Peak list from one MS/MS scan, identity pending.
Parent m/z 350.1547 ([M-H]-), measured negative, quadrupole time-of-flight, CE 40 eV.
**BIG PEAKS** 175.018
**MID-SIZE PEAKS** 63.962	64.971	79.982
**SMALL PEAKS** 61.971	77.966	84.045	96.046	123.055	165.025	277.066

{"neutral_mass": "351.1617", "formula": "C17H25N3O3S", "rdbe": "7", "groups": "tertiary amine, sulfonamide, benzene ring", "smiles": "CCN(CC)Cc1ccccc1CNS(=O)(=O)c1c(C)noc1C"}
